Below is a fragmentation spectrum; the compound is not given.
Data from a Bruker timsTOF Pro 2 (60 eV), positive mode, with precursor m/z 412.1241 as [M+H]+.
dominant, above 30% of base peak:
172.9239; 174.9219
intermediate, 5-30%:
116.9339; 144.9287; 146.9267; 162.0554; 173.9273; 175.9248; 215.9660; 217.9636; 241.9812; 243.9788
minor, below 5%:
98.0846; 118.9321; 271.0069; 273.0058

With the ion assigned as [M+H]+, the free molecule has mass 412.1241 - 1.0073 = 411.1168.
Allowing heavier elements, C18H26BrN3O3 fits at +2.6 ppm (RDBE 7).
Peak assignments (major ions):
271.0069 C10H12BrN2O2+, loss of C8H15NO
241.9812 C9H9BrNO2+, loss of C9H18N2O
215.9660 C7H7BrNO2+, loss of C11H20N2O
172.9239 C5H2BrO2+, loss of C13H25N3O
162.0554 C9H8NO2+, loss of C9H19BrN2O
144.9287 C4H2BrO+, loss of C14H25N3O2
116.9339 C3H2Br+, loss of C15H25N3O3
98.0846 C5H10N2+, loss of C13H17BrNO3
Q: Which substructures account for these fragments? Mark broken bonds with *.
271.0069 *CN1CCN(C(=O)c2coc(Br)c2)CC1
241.9812 *CCN(CC*)C(=O)c1coc(Br)c1
172.9239 *C(=O)c1coc(Br)c1
144.9287 *c1coc(Br)c1
Hence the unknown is CC1CC(C)CN(C(=O)CN2CCN(C(=O)c3coc(Br)c3)CC2)C1, corresponding to C18H26BrN3O3.
Closely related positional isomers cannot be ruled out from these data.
